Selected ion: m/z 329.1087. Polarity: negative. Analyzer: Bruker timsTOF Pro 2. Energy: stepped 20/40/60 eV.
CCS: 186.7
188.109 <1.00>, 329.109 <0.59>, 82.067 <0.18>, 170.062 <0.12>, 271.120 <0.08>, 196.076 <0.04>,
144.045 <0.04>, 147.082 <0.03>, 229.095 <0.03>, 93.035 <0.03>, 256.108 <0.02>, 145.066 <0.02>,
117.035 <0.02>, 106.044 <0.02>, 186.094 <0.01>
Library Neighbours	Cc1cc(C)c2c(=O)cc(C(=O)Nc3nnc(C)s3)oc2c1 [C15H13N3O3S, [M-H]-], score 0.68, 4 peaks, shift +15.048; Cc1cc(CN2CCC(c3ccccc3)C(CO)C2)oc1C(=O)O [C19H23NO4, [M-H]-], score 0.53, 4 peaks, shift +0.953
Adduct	[M-H]-
Neutral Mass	330.1150
Formula	C16H18N4O2S
Fragments	196.076 C13H10NO-, 188.109 C12H14NO-, 170.062 C11H8NO-, 147.082 C10H11O-, 82.067 C5H8N-
Smiles	CCN(C(=O)Nc1nnc(C)s1)C(C)c1cc2ccccc2o1
